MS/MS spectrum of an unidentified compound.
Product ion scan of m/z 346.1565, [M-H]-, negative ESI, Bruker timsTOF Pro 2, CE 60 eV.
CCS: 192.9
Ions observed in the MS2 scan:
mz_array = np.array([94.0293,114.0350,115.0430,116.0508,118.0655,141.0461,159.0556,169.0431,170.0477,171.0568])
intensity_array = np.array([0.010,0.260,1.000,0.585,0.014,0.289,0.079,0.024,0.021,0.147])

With [M-H]- as the ion type, we get M = 346.1565 + 1.0073 = 347.1638.
formula_candidates=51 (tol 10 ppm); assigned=C21H21N3O2; error=+1.2 ppm; rdbe=13
Product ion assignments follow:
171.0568 C10H7N2O-, loss of C11H13NO
159.0556 C9H7N2O-, loss of C12H13NO
141.0461 C9H5N2-, loss of C12H15NO2
116.0508 C8H6N-, loss of C13H14N2O2
115.0430 C8H5N-, loss of C13H15N2O2
114.0350 C8H4N-, loss of C13H16N2O2
Annotated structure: N-cyclopropyl-2-[(1H-indol-6-yl)formamido]-3-phenylpropanamide (C21H21N3O2), O=C(NC(Cc1ccccc1)C(=O)NC1CC1)c1ccc2cc[nH]c2c1
